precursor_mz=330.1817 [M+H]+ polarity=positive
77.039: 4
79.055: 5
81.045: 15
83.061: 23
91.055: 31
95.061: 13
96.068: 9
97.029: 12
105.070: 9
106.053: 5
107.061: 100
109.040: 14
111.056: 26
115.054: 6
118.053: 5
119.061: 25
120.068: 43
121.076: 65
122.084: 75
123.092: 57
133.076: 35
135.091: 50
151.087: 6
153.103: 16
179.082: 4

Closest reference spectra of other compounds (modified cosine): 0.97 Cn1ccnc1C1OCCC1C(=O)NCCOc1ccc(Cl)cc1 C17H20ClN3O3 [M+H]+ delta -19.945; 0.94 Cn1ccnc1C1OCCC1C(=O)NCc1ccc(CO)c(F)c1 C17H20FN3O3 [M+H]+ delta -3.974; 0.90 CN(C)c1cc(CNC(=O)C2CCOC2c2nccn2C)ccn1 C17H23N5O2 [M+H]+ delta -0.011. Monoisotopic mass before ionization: 329.1739. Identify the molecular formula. C18H23N3O3. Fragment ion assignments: 122.084 C7H10N2+, 121.076 C7H9N2+, 107.061 C6H7N2+. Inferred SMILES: Cc1ccc(OCCNC(=O)C2CCOC2c2nccn2C)cc1. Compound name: (2R,3R)-2-(1-methyl-1H-imidazol-2-yl)-N-[2-(4-methylphenoxy)ethyl]oxolane-3-carboxamide. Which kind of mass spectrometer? Bruker timsTOF Pro 2. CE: 60 eV. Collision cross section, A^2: 180.3.
